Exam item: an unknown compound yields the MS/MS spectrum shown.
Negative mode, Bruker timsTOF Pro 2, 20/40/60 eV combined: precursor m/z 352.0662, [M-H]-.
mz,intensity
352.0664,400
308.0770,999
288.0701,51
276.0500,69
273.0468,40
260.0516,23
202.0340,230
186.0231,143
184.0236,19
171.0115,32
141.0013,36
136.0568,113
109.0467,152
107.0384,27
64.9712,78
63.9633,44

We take [M-H]-, so the intact neutral weighs 352.0662 + 1.0073 = 353.0735 Da.
formula_candidates=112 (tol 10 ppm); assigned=C16H16FNO5S; error=+0.4 ppm; rdbe=9
Fragment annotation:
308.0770 C15H15FNO3S-, loss of carbon dioxide (CO2)
288.0701 C15H14NO3S-, loss of CHFO2
276.0500 C14H11FNO2S-, loss of C2H4O3
202.0340 C8H9FNO2S-, loss of C8H6O3
186.0231 C7H8NO3S-, loss of C9H7FO2
136.0568 C8H7FN-, loss of C8H8O5S
109.0467 C7H6F-, loss of C9H9NO5S
64.9712 HO2S-, loss of C16H14FNO3
63.9633 O2S-, loss of C16H15FNO3
Fragment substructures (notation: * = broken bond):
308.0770 *c1ccc(OC)c(S(=O)(=O)NCCc2ccc(F)cc2)c1
288.0701 *c1ccc(CCNS(=O)(=O)c2cc(*)ccc2OC)cc1
276.0500 *c1ccc(*)c(S(=O)(=O)NCCc2ccc(F)cc2)c1
202.0340 *S(=O)(=O)NCCc1ccc(F)cc1
This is 3-{[2-(4-fluorophenyl)ethyl]sulfamoyl}-4-methoxybenzoic acid (C16H16FNO5S): c1cc(F)ccc1CCNS(=O)(=O)c1cc(C(=O)O)ccc1OC
